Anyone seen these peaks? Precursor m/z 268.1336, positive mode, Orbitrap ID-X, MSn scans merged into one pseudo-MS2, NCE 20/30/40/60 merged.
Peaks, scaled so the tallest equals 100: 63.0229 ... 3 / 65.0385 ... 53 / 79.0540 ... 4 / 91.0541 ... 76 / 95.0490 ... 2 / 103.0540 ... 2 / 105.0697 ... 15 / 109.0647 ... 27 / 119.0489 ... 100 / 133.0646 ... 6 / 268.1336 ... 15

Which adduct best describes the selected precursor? [M+H]+. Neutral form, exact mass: 267.1259. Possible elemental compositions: C9H19ClFN5O (+0.4 ppm), C8H19FN5O2P (+1.1 ppm), C17H17NO2 (+1.5 ppm), C7H15F2N7O2 (+3.0 ppm), C9H21N3O4S (+3.9 ppm); 10 CHNOPSFCl formulas within 5 ppm. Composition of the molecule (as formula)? C17H17NO2. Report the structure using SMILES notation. c1ccc(C(=O)NC2COc3ccccc3C2)cc1C.
